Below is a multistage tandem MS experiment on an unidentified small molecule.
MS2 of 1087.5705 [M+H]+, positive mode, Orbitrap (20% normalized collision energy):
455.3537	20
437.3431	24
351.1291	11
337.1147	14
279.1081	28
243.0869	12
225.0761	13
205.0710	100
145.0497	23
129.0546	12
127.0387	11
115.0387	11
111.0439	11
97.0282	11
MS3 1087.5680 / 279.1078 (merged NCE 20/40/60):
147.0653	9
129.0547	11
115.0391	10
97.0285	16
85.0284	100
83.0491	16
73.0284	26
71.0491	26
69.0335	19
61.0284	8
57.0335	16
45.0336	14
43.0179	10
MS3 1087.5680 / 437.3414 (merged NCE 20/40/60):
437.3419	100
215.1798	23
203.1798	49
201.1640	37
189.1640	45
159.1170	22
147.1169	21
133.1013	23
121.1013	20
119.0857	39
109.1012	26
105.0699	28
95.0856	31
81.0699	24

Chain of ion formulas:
C54H87O22+, minus C43H68O14 gives C11H19O8+
C54H87O22+, minus C24H42O20 gives C30H45O2+
Formula	C54H86O22
Class	Prenol lipids / Terpene glycosides
Smiles	CC(=O)OC1C(O)COC(OC2C(C)OC(OC3C(OC4C(OC5CCC6(C)C(CCC7(C)C6CC=C6C8CC(C)(C)CCC8(C(=O)O)CCC67C)C5(C)CO)OC(CO)C(O)C4O)OCC(O)C3O)C(O)C2O)C1O
